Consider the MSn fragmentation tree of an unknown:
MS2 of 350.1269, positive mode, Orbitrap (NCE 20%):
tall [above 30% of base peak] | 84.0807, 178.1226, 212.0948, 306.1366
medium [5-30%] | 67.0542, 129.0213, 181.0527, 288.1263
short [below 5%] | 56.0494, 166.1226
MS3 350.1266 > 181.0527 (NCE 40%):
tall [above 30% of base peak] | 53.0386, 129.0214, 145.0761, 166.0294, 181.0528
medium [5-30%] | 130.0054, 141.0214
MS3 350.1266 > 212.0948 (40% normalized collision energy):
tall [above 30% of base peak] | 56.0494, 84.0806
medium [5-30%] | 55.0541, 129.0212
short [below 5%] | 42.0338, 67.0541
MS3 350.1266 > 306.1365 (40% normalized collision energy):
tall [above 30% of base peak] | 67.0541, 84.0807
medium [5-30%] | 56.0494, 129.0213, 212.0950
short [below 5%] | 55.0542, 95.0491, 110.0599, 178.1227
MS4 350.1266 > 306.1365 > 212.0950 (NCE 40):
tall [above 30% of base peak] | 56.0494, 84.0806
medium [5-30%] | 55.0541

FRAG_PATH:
C17H21ClN3O3+ -(C8H11NO3)-> C9H10ClN2+
C17H21ClN3O3+ -(C7H6O3)-> C10H15ClN3+
C17H21ClN3O3+ -(CO2)-> C16H21ClN3O+ -(C6H6O)-> C10H15ClN3+
1. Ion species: [M+H]+
2. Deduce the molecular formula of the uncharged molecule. C17H20ClN3O3
3. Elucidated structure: O=C(O)C1(C(=O)N2CCC(Nc3ncccc3Cl)CC2)CC=CC1
